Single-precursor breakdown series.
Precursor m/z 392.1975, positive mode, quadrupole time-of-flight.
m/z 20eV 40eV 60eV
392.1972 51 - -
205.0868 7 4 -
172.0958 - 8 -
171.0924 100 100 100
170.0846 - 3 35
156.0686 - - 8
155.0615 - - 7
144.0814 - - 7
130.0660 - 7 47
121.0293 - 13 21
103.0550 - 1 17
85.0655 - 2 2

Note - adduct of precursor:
[M+H]+
Peak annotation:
171.0924 C11H11N2+, 170.0846 C11H10N2+, 130.0660 C9H8N+, 121.0293 C7H5O2+, 103.0550 C8H7+
Identify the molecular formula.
C23H25N3O3
Enter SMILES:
Cn1ccnc1C(NC(=O)c1ccc(OCC2CCCO2)cc1)c1ccccc1
